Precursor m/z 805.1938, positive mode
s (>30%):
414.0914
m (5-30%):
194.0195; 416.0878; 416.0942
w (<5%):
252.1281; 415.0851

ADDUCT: [2M+Na]+
FORMULA: C17H22BrN5O
INSTRUMENT: Bruker timsTOF Pro 2
COLLISION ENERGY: 40 eV
CCS: 260.0
